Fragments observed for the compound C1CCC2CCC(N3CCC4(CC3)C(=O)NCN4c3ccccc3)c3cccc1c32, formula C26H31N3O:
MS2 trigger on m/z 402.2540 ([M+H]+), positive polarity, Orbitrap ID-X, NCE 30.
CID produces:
98.0602:10[C5H8NO+] 110.0602:9[C6H8NO+] 127.0868:50[C6H11N2O+] 171.1172:100[C13H15+] 232.1451:72[C13H18N3O+]
